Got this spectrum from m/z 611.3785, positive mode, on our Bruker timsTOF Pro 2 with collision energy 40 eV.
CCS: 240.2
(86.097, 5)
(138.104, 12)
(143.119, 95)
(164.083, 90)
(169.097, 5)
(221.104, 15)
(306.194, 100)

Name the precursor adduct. [2M+H]+. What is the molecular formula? C15H23N5O2. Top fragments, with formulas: 306.194 C15H24N5O2+; 221.104 C10H13N4O2+; 164.083 C8H10N3O+; 143.119 C7H15N2O+; 138.104 C7H12N3+. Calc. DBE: 7. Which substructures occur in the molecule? amide; urea; piperidine; imidazole. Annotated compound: 1-[2-oxo-2-(piperidin-1-yl)ethyl]-3-(4,5,6,7-tetrahydro-1H-1,3-benzodiazol-5-yl)urea. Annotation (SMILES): O=C(NCC(=O)N1CCCCC1)NC1CCc2[nH]cnc2C1.
